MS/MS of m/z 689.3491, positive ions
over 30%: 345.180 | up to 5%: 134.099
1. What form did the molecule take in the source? [2M+H]+
2. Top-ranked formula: C17H23F3N2O2
3. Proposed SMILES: N1(C(=O)C(c2cccnc2)C(C)C)CCC(CO)(C(F)(F)F)CC1
4. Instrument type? Bruker timsTOF Pro 2
5. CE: 40 eV
6. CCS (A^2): 241.1
